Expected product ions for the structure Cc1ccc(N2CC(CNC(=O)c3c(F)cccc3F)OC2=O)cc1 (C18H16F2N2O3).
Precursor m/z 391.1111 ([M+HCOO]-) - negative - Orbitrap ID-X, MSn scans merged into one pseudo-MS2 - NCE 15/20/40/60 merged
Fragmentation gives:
# Dominant (>30%)
93.0146 [C6H2F-]	113.0207 [C6H3F2-]	301.1152 [C17H15F2N2O-]
# Intermediate (5-30%)
73.0084 [C6H-]
# Minor (<5%)
44.9977 [CHO2-]	72.0006 [C6-]	345.1045 [C18H15F2N2O3-]
